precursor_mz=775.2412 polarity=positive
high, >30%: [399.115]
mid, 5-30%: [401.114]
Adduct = [2M+Na]+
Formula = C19H21FN2O3S
Rdbe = 10
Instrument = Bruker timsTOF Pro 2
Collision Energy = 20/40/60 eV combined
Ccs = 268.3
